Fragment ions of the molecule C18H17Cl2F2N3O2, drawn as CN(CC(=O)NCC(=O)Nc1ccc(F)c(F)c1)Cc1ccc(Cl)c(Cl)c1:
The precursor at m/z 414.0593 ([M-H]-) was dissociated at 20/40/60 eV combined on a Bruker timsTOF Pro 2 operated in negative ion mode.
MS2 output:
intense at m/z 414.060 [C18H16Cl2F2N3O2-], 185.054, 128.032 [C6H4F2N-].
moderate at m/z 285.020 [C12H11Cl2N2O2-], 254.076.
faint at m/z 158.978.
Collision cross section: 194.9
